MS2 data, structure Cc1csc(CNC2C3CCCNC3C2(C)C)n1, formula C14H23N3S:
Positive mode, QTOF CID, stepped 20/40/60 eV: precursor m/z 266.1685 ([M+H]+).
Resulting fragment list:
STRONG (above 30% of base peak) | 138.1284 [C9H16N+]
MEDIUM (5-30%) | 82.0661 [C5H8N+], 83.0736 [C5H9N+], 93.0706 [C7H9+], 94.0660 [C6H8N+], 95.0728 [C6H9N+], 96.0812 [C6H10N+], 122.0976 [C8H12N+], 123.1048 [C8H13N+], 167.1551 [C10H19N2+], 266.1695 [C14H24N3S+]
WEAK (below 5%) | 79.0554 [C6H7+], 100.0222 [C4H6NS+], 108.0814 [C7H10N+], 110.0972 [C7H12N+], 121.1019 [C9H13+]
Collision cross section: 162.1
